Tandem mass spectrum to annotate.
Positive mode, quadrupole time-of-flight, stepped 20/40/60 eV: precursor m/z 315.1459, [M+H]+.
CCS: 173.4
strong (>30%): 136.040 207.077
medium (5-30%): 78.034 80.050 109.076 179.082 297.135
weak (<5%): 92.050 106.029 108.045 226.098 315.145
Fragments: 207.077 C10H11N2O3+, 179.082 C9H11N2O2+, 136.040 C7H6NO2+, 109.076 C6H9N2+, 78.034 C5H4N+
Formula: C16H18N4O3
Groups: amide; methoxy; pyridine
Smiles: COc1ncccc1C(=O)N(C)CC(=O)Nc1cccc(C)n1
